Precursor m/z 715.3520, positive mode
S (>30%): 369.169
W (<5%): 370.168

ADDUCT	[2M+Na]+
FORMULA	C21H22N4O
FRAGMENTS	369.169 C21H22N4NaO+
INSTRUMENT	Bruker timsTOF Pro 2
COLLISION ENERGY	stepped 20/40/60 eV
CCS	253.2
